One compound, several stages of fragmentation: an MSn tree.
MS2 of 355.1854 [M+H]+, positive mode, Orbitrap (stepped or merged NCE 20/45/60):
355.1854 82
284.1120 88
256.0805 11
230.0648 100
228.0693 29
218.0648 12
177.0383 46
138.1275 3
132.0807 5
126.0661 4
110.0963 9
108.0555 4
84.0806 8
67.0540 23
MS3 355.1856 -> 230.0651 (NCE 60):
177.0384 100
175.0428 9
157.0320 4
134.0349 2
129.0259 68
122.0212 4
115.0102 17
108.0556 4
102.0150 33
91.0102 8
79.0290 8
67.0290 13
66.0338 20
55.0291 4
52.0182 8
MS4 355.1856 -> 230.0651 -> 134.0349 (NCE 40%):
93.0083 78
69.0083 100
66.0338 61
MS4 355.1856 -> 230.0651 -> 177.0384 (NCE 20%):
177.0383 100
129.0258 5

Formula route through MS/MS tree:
C16H22F3N6+ -(C8H15N)-> C8H7F3N5+ -(C3H3N)-> C5H4F3N4+
1. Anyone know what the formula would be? C16H21F3N6
2. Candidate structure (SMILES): Cc1cc(N2CCCC(N3CCCC3)C2)n2nc(C(F)(F)F)nc2n1
